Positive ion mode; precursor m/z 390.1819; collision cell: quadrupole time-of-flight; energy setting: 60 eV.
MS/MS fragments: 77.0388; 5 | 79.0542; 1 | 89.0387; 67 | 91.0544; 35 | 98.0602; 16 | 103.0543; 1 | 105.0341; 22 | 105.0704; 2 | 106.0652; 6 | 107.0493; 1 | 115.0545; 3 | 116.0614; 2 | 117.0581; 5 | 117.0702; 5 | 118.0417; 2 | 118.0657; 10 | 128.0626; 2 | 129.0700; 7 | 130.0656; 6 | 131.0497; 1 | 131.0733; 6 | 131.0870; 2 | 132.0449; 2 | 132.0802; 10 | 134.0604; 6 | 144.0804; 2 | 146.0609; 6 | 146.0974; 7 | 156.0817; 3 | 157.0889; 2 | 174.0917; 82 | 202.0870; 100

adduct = [M+H]+
neutral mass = 389.1739
fragments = 202.0870 C12H12NO2+, 174.0917 C11H12NO+, 105.0341 C7H5O+, 91.0544 C7H7+, 89.0387 C7H5+
diagnostic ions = 105.0341 = benzoyl; 91.0544 = benzyl/tropylium
formula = C23H23N3O3
rdbe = 14
groups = amide, lactam, benzene ring, pyrrolidine
smiles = O=C1CCCN1Cc1ccc(C(=O)N2CCC3(C2)C(=O)Nc2ccccc23)cc1
name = 1'-{4-[(2-oxopyrrolidin-1-yl)methyl]benzoyl}-1,2-dihydrospiro[indole-3,3'-pyrrolidin]-2-one
